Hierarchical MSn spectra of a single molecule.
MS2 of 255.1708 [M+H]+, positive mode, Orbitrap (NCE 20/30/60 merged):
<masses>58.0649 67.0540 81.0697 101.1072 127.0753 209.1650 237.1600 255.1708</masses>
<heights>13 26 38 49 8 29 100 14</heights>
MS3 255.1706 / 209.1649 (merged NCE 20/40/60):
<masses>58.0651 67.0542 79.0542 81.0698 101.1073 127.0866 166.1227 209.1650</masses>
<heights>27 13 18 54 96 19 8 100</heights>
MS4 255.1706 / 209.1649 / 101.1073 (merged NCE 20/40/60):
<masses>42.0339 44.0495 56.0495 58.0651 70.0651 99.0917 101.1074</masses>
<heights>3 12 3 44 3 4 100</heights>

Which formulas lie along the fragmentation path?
C13H23N2O3+, minus CH2O2 gives C12H21N2O+, minus C7H8O gives C5H13N2+
Best-fit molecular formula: C13H22N2O3
Structure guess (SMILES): CN1CCN(C(=O)CC2(C(=O)O)CCCC2)CC1
